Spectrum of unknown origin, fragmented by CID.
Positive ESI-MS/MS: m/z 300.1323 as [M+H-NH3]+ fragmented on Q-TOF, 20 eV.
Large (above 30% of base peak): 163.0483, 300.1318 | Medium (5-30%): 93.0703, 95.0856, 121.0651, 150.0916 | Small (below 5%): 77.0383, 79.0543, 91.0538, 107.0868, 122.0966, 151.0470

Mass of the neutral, [M+H-NH3]+ basis: 300.1323 + 16.0193 = 316.1516 Da
Accurate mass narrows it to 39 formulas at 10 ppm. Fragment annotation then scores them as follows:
C14H19F3N4O +1.5 ppm, 100%
C12H16N10O +2.3 ppm, 100%
C12H24N6S2 +3.8 ppm, 100%
Fragment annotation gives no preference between C14H19F3N4O and C12H16N10O; C14H19F3N4O is the formula (+1.5 ppm, RDBE 6).
Breaking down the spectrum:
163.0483 C6H6F3N2+, loss of C8H11NO
150.0916 C9H12NO+, loss of C5H5F3N2
121.0651 C8H9O+, loss of C6H8F3N3
95.0856 C7H11+, loss of C7H6F3N3O
93.0703 C7H9+, loss of C7H8F3N3O
Likely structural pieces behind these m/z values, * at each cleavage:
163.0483 *Cc1cc(C(F)(F)F)nn1C
150.0916 *CNC(=O)C1CC2CC(*)C2C1
121.0651 *C(=O)C1CC2CC(*)C2C1
95.0856 *C1CC2CC(*)C2C1
Identity: 6-amino-N-{[1-methyl-3-(trifluoromethyl)-1H-pyrazol-5-yl]methyl}bicyclo[3.2.0]heptane-3-carboxamide, C14H19F3N4O, structure Cn1nc(C(F)(F)F)cc1CNC(=O)C1CC2CC(N)C2C1.
